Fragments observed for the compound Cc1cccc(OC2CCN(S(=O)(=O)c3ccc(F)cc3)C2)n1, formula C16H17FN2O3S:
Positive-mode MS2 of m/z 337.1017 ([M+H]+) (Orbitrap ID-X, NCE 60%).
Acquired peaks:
Mz: [123.0350, 110.0596, 113.0394, 158.9909, 68.0491, 92.0491, 51.0226, 93.0331]
RelativeIntensity: [100, 87, 50, 27, 8, 7, 3, 3]
assignment: [null, "C6H8NO+", null, "C6H4FO2S+", "C4H6N+", "C6H6N+", "C4H3+", "C6H5O+"]
